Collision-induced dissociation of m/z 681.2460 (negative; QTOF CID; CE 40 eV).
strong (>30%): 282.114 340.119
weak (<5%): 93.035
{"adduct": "[2M-H]-", "formula": "C19H19NO5", "smiles": "CC1CCN(C(=O)c2ccc(OCC(=O)O)cc2)c2c(O)cccc21", "name": "2-[4-(8-hydroxy-4-methyl-1,2,3,4-tetrahydroquinoline-1-carbonyl)phenoxy]acetic acid"}
